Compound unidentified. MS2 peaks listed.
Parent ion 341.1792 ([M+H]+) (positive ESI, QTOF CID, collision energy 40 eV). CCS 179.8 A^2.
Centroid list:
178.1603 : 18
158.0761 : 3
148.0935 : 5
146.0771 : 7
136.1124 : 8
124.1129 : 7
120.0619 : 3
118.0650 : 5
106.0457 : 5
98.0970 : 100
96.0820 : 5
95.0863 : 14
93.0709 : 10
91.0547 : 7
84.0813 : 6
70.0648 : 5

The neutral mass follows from [M+H]+ as 341.1792 - 1.0073 = 340.1719 Da.
Q: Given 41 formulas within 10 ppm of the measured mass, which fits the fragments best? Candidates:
C16H22F2N4O2 +2.5 ppm, 100%
C16H25FN4OS -4.1 ppm, 100%
C11H20F4N8 -8.2 ppm, 98%
C21H22F2N2 -9.4 ppm, 100%
On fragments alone C16H22F2N4O2 and C21H22F2N2 are a draw. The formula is C16H22F2N4O2 (+2.5 ppm, RDBE 7).
Fragments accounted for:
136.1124 C9H14N+, loss of C7H9F2N3O2
124.1129 C8H14N+, loss of C8H9F2N3O2
98.0970 C6H12N+, loss of C10H11F2N3O2
96.0820 C6H10N+, loss of C10H13F2N3O2
95.0863 C7H11+, loss of C9H12F2N4O2
91.0547 C7H7+, loss of C9H16F2N4O2
84.0813 C5H10N+, loss of C11H13F2N3O2; tetrahydropyridinium (piperidine type)
Structural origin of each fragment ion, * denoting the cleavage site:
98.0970 *CN1CCC(*)CC1
96.0820 *CN1CCC(*)CC1
95.0863 *CC1CC=CCC1
84.0813 *C1CCN(*)CC1
Final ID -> O=C(O)c1nnn(C2CCN(CC3CC=CCC3)CC2)c1C(F)F | C16H22F2N4O2
